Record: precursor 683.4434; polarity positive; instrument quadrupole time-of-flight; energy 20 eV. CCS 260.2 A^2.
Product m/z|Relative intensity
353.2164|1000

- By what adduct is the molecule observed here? [2M+Na]+
- State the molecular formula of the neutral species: C15H30N4O4
- Major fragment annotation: 353.2164 C15H30N4NaO4+
